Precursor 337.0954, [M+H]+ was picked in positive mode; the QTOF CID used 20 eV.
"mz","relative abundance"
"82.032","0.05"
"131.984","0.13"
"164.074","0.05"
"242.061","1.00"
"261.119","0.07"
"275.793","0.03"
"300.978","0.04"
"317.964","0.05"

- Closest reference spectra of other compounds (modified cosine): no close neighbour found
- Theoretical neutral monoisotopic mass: 336.0877
- Predicted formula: C16H17ClN2O4
- Report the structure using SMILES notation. COC1CC(COc2cccnc2)N(C(=O)c2ccoc2Cl)C1
